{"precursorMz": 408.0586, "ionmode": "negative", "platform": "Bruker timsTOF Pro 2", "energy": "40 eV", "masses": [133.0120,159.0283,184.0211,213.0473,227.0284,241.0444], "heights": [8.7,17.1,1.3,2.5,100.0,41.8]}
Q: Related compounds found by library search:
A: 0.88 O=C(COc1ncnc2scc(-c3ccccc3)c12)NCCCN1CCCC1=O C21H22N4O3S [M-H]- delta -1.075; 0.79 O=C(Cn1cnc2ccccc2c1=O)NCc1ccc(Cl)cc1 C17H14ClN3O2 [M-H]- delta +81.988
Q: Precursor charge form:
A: [M-H]-
Q: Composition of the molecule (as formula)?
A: C21H16ClN3O2S
Q: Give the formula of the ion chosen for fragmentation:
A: C21H15ClN3O2S-
Q: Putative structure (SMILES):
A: Cc1ccc(Cl)cc1NC(=O)Cn1cnc2scc(-c3ccccc3)c2c1=O
